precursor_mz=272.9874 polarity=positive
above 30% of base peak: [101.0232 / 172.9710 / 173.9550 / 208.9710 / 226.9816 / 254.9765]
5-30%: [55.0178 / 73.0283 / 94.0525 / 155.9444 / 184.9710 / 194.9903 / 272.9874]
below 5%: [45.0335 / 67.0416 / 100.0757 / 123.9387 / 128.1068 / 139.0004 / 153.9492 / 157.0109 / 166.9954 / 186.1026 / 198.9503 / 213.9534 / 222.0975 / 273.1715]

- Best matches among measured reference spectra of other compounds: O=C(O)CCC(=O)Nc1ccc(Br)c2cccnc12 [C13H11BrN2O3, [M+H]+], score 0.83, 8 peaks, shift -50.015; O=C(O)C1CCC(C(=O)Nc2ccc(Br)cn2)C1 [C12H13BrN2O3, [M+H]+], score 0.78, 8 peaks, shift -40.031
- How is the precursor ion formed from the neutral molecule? [M+H]+
- What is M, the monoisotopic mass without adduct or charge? 271.9797
- Suggest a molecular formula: C9H9BrN2O3
- Major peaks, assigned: 254.9765 C9H8BrN2O2+; 226.9816 C8H8BrN2O+; 172.9710 C5H6BrN2+
- SMILES: O=C(O)CCC(=O)Nc1ccc(Br)cn1
- Compound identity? Bikinin
- MS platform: Orbitrap ID-X
- Energy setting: merged NCE 20/30/60
